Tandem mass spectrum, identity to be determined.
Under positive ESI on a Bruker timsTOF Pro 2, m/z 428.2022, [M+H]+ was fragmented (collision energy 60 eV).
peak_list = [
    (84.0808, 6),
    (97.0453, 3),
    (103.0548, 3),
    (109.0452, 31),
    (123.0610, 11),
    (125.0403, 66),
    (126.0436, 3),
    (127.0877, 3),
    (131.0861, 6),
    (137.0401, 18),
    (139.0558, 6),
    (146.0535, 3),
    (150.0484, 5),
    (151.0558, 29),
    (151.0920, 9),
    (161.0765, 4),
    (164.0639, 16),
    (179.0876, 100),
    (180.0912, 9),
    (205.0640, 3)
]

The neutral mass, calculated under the [M+H]+ assumption, is 428.2022 - 1.0073 = 427.1949 Da.
117 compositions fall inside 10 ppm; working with C20H30FN3O4S (+1.9 ppm; RDBE 7).
The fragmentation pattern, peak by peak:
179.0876 C11H12FO+, loss of C9H19N3O3S
151.0920 C10H12F+, loss of C10H19N3O4S
151.0558 C9H8FO+, loss of C11H23N3O3S
139.0558 C8H8FO+, loss of C12H23N3O3S
137.0401 C8H6FO+, loss of C12H25N3O3S
125.0403 C7H6FO+, loss of C13H25N3O3S
123.0610 C8H8F+, loss of C12H23N3O4S
109.0452 C7H6F+, loss of C13H25N3O4S; fluorobenzyl
84.0808 C5H10N+, loss of C15H21FN2O4S; tetrahydropyridinium (piperidine type)
Likely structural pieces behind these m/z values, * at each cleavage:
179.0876 *C1CC(C)(C)Oc2cc(F)ccc21
151.0558 *c1ccc(F)cc1OC(*)(C)C
84.0808 *C1CCN(*)CC1
Structure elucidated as CCN(C1CCN(C(=O)NC2CC(C)(C)Oc3cc(F)ccc32)CC1)S(C)(=O)=O; its formula is C20H30FN3O4S.
